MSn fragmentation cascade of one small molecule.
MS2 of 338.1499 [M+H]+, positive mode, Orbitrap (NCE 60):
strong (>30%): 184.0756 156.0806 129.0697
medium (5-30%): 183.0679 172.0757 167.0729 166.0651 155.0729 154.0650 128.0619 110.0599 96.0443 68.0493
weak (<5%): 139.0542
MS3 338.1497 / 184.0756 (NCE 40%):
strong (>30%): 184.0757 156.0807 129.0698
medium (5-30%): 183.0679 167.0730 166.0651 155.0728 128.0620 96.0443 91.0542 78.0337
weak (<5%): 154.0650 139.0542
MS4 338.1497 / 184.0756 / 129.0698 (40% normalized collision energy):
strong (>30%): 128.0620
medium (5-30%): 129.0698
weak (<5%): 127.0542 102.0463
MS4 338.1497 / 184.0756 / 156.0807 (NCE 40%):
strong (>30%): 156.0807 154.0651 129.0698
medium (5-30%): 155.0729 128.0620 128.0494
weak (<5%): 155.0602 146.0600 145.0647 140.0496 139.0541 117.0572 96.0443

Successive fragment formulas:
C19H20N3O3+, minus C7H10N2O2 gives C12H10NO+, minus C2HNO gives C10H9+
C19H20N3O3+, minus C7H10N2O2 gives C12H10NO+, minus CO gives C11H10N+
1. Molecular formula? C19H19N3O3
2. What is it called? 2-(3,5-DIMETHYL-1,2-OXAZOL-4-YL)-N-[(2-PHENOXYPYRIDIN-3-YL)METHYL]ACETAMIDE
3. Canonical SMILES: Cc1noc(C)c1CC(=O)NCc1cccnc1Oc1ccccc1
